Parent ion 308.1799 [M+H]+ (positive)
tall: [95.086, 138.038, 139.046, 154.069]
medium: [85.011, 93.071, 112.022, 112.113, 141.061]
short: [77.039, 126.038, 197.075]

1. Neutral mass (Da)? 307.1718
2. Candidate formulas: C16H25N3OS (+2.6 ppm), C15H30ClNOS (-3.4 ppm), C12H25N3O6 (-5.6 ppm); 19 CHNOPSFCl formulas within 10 ppm
3. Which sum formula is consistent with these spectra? C16H25N3OS
4. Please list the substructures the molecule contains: urea; pyrrolidine; thiazole
5. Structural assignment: CC(C)c1nc(CCNC(=O)N2CC3CCCC3C2)cs1
6. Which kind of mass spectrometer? Bruker timsTOF Pro 2
7. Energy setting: 60 eV
